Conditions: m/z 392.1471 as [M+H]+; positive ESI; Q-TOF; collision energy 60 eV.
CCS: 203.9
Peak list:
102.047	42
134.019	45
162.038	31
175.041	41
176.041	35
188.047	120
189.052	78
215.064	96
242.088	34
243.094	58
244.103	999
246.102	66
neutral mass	391.1388
fragments	244.103 C14H16N2S+; 243.094 C14H15N2S+; 215.064 C12H11N2S+
formula	C19H25N3O2S2
rdbe	9
smiles	O=S(=O)(c1ccc(-c2csc(N3CCCCC3)n2)cc1)N1CCCCC1
